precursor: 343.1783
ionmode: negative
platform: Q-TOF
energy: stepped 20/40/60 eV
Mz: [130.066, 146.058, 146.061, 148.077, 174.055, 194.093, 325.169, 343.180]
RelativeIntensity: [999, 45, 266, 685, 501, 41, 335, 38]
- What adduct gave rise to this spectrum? [M-H]-
- Formula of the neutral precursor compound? C18H24N4O3
- Can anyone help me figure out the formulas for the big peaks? 174.055 C10H8NO2-; 148.077 C9H10NO-; 130.066 C9H8N-
- Suggested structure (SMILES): COCCn1nc(C)c(NC(=O)NC2c3ccccc3CC2O)c1C
- Library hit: 1-[(1S,2R)-2-hydroxy-2,3-dihydro-1H-inden-1-yl]-3-[1-(2-methoxyethyl)-3,5-dimethyl-1H-pyrazol-4-yl]urea
